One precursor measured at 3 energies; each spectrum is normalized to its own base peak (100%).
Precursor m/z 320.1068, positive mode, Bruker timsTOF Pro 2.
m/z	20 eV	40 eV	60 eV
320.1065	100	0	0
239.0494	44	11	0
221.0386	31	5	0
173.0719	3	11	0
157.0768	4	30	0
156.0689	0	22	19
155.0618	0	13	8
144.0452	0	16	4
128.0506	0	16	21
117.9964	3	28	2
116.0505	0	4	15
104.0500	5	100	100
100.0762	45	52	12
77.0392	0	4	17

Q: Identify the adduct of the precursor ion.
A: [M+H]+
Q: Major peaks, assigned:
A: 221.0386 C10H9N2O2S+; 157.0768 C10H9N2+; 155.0618 C10H7N2+; 117.9964 C3H4NO2S+; 100.0762 C5H10NO+; 77.0392 C6H5+
Q: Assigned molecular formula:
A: C15H17N3O3S
Q: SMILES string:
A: O=S(=O)(c1cnc(-c2ccccc2)nc1)N1CCCC1CO
